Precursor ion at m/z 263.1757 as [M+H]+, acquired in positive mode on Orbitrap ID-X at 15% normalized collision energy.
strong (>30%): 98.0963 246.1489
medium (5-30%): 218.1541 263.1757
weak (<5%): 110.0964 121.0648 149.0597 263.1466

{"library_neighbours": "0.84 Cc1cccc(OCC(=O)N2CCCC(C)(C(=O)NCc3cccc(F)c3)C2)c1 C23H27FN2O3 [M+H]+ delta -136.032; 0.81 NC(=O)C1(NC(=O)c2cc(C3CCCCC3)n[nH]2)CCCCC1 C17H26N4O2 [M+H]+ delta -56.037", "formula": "C15H22N2O2", "neutral_losses": "H3N (ammonia) to 246.1489; CH3NO (formamide (or NH3 + CO)) to 218.1541", "smiles": "CC1CCN(C(=O)COc2cccc(CN)c2)CC1"}
